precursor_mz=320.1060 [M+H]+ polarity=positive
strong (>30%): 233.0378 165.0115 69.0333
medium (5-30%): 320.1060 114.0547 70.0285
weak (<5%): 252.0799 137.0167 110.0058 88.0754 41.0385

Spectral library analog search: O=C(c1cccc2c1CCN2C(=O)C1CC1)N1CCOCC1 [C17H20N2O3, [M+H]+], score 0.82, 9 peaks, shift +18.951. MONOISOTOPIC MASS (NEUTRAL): 319.0991. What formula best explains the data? C15H17N3O3S. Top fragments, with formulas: 233.0378 C11H9N2O2S+; 165.0115 C7H5N2OS+; 69.0333 C4H5O+. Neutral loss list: C4H9NO (morpholine) to 233.0378. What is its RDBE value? 9. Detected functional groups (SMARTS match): amide; nitrile; morpholine; thiophene. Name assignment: N-[3-cyano-4-methyl-5-(morpholin-4-ylcarbonyl)thien-2-yl]cyclopropanecarboxamide. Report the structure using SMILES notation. Cc1c(C(=O)N2CCOCC2)sc(NC(=O)C2CC2)c1C#N. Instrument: Orbitrap ID-X. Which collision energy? stepped or merged NCE 20/30/60.
